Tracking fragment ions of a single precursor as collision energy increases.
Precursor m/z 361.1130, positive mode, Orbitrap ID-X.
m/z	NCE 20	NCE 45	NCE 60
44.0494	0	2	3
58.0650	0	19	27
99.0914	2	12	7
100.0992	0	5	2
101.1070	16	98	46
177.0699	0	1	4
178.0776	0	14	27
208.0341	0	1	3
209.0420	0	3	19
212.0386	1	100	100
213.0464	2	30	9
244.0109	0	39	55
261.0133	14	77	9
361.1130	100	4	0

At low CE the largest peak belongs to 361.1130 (C19H22ClN2OS+); by high CE, 212.0386 (C14H9Cl+) is largest.
What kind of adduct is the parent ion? [M+H]+
Suggest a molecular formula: C19H21ClN2OS
Translate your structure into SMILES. CN1CCN(C2Cc3ccccc3[S+]([O-])c3ccc(Cl)cc32)CC1
